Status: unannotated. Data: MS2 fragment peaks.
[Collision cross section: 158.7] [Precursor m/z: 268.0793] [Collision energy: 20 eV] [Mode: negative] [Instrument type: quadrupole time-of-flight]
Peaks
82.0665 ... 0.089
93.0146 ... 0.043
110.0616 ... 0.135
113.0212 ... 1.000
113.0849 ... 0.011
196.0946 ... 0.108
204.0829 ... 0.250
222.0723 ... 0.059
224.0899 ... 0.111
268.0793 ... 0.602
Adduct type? [M-H]-. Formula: C13H13F2NO3. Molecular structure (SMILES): O=C(O)C1CCCCN1C(=O)c1cc(F)cc(F)c1.
